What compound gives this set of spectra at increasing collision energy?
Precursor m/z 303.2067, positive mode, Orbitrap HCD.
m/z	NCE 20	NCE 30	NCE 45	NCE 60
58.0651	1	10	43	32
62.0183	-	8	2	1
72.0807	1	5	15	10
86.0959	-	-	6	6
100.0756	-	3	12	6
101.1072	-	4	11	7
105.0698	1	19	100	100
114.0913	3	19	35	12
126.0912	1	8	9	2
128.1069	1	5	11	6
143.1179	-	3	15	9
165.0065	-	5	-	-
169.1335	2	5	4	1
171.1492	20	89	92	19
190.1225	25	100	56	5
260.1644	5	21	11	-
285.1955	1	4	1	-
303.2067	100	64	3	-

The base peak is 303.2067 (C18H27N2O2+) when the collision energy is low and 105.0698 (C8H9+) when it is high.
adduct	[M+H]+
fragments	260.1644 C16H22NO2+; 190.1225 C12H16NO+; 171.1492 C9H19N2O+; 143.1179 C7H15N2O+; 128.1069 C7H14NO+; 114.0913 C6H12NO+; 105.0698 C8H9+; 101.1072 C5H13N2+
formula	C18H26N2O2
smiles	Cc1cccc(CC(=O)N2CCCN(C3CCOC3)CC2)c1
